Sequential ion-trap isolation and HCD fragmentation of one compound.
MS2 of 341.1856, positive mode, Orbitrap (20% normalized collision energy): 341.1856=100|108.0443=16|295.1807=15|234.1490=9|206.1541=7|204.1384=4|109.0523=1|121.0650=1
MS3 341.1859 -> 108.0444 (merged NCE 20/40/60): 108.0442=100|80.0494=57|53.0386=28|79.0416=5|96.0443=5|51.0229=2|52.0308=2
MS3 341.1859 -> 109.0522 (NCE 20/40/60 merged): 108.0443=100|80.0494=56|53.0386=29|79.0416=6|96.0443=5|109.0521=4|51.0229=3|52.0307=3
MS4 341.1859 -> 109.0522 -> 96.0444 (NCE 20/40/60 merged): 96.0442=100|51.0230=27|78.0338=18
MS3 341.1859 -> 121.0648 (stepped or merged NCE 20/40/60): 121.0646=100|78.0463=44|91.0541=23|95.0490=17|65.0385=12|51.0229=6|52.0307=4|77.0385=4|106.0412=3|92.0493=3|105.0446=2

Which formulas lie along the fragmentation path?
C20H25N2O3+ -(C14H19NO2)-> C6H6NO+
C20H25N2O3+ -(C14H18NO2)-> C6H7NO+ -(CH)-> C5H6NO+
C20H25N2O3+ -(C12H16N2O2)-> C8H9O+
How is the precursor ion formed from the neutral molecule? [M+H]+
Top-ranked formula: C20H24N2O3
Compound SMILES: COc1ccc(CC2CCN(C(=O)C(O)c3cccnc3)CC2)cc1
